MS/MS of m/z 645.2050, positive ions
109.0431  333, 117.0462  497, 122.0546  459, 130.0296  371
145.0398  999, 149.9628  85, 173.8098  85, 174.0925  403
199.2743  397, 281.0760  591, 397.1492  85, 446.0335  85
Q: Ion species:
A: [2M+H]+
Q: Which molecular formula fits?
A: C16H11FN6O
Q: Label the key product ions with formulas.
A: 145.0398 C8H5N2O+; 109.0431 C7H6F+
Q: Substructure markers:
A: 109.0431 = fluorobenzyl
Q: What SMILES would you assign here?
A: Fc1ccc(Cc2noc(-c3cccc(-n4cnnn4)c3)n2)cc1
Q: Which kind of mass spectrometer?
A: Bruker timsTOF Pro 2
Q: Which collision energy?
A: 60 eV
Q: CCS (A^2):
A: 235.8
